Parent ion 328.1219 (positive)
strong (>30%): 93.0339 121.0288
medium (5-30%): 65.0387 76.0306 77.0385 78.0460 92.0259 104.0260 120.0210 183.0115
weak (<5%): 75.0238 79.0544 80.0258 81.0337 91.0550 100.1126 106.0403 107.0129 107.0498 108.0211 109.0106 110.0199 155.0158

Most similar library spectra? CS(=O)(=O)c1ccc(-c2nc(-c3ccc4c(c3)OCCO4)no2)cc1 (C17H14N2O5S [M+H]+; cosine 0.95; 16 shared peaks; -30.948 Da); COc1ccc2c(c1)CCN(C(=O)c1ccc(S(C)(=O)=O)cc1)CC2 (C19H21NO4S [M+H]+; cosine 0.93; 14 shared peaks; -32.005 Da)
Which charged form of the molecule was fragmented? [M+H]+
Candidate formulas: C13H15F2N5O3 (+1.0 ppm), C15H21NO5S (+1.8 ppm), C8H16ClF2N9O (+3.6 ppm), C19H13N5O (+8.0 ppm); 49 CHNOPSFCl formulas within 10 ppm
Elemental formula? C15H21NO5S
Which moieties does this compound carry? carboxylic acid; amide; sulfone; benzene ring
Molecular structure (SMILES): CC(C)(C)CN(CC(=O)O)C(=O)c1ccc(S(C)(=O)=O)cc1
MS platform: Bruker timsTOF Pro 2
CE: 60 eV
Collision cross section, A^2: 180.2
